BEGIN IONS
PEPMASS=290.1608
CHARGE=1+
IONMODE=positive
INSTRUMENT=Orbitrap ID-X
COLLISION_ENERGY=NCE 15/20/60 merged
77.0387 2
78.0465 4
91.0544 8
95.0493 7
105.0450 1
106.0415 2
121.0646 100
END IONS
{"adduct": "[M+H]+", "formula": "C14H19N5O2", "smiles": "COc1ccc(Cn2nnnc2N2CCCOCC2)cc1"}
